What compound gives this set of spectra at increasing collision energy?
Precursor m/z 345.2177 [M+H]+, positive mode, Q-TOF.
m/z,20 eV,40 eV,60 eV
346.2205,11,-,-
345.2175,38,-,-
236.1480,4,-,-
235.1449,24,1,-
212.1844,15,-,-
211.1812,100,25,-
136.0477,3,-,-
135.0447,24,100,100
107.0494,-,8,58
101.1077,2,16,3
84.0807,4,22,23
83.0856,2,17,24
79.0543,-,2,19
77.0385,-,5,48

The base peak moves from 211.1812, C12H23N2O+, at the lowest energy to 135.0447, C8H7O2+, at the highest.
FRAGMENTS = 235.1449 C13H19N2O2+; 211.1812 C12H23N2O+; 135.0447 C8H7O2+; 107.0494 C7H7O+; 101.1077 C5H13N2+; 84.0807 C5H10N+; 83.0856 C6H11+; 79.0543 C6H7+
FORMULA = C20H28N2O3
SMILES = Cc1ccc(O)c(C(=O)N2CCC(NC(=O)C3CCCCC3)CC2)c1
